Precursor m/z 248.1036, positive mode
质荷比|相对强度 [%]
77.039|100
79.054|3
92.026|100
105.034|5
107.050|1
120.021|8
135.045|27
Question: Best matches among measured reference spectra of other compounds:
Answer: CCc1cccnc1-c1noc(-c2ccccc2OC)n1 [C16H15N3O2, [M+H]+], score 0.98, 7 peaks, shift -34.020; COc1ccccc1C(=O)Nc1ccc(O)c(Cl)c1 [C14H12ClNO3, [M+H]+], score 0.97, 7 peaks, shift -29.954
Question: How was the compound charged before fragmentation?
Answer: [M+H]+
Question: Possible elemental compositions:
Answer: C12H13N3O3 (+2.6 ppm), C10H18NO4P (-4.1 ppm), C9H17ClF3NO (+5.0 ppm), C8H17F3NO2P (+5.8 ppm), C10H10FN7 (-7.5 ppm); 14 CHNOPSFCl formulas within 10 ppm
Question: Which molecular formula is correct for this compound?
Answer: C12H13N3O3
Question: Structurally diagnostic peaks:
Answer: 135.045 = methylenedioxybenzyl or methoxybenzoyl; 105.034 = benzoyl; 77.039 = phenyl
Question: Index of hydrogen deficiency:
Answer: 8
Question: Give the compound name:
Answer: N-(4-ethyl-1,2,5-oxadiazol-3-yl)-2-methoxybenzamide
Question: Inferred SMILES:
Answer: CCc1nonc1NC(=O)c1ccccc1OC
Question: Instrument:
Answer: Bruker timsTOF Pro 2
Question: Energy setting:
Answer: 60 eV
Question: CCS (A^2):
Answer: 149.3
